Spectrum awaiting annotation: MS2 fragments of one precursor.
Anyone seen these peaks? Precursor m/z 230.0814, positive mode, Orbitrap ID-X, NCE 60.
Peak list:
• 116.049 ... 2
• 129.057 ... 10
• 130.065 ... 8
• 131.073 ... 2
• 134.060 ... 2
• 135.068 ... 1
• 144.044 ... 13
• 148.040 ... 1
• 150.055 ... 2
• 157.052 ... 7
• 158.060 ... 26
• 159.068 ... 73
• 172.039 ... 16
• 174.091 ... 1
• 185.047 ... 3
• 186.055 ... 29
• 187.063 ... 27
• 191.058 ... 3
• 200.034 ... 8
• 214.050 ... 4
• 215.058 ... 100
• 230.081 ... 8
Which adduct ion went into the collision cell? [M+H]+
What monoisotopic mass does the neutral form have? 229.0739
Parent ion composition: C13H12NO3+
Main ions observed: 215.058 C12H9NO3+; 187.063 C11H9NO2+; 186.055 C11H8NO2+; 172.039 C10H6NO2+; 158.060 C10H8NO+
Composition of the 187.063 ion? C11H9NO2+
What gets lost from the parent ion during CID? CH3 (a methyl radical) to 215.058
Which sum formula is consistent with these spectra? C13H11NO3
Unsaturation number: 9
Molecule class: Organoheterocyclic compounds > Quinolines and derivatives
Structural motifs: methoxy; benzene ring; pyridine; furan
Compound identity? Evolitrine
Predicted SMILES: COc1ccc2c(OC)c3ccoc3nc2c1
